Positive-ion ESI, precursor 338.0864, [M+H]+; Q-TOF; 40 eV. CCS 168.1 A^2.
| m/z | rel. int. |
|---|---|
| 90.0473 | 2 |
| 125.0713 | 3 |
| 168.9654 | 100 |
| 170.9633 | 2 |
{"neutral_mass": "337.0790", "formula": "C15H20BrN3O", "precursor_ion": "C15H21BrN3O+", "smiles": "CCN(Cc1ccccc1Br)C(=O)NC1C2CNCC21"}
